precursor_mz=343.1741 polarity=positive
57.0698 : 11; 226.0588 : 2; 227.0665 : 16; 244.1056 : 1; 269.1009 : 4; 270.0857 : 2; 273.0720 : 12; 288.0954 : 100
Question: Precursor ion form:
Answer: [M+H]+
Question: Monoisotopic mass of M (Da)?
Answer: 342.1667
Question: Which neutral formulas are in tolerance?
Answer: C16H21F3N4O (+0.2 ppm), C11H27FN6OS2 (-1.0 ppm), C18H25ClF2N2 (-1.8 ppm), C15H28F2O4S (-2.4 ppm), C13H28ClFN4OS (+3.5 ppm); 26 CHNOPSFCl formulas within 5 ppm
Question: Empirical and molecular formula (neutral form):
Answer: C16H21F3N4O
Question: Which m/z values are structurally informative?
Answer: 57.0698 = butyl cation
Question: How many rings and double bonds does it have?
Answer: 7
Question: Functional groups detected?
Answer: amide; pyrazole; pyrimidine; trifluoromethyl
Question: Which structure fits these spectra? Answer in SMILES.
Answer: CC(C)CNC(=O)c1cc2nc(C(C)(C)C)cc(C(F)(F)F)n2n1
Question: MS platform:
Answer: Orbitrap ID-X
Question: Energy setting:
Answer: NCE 60
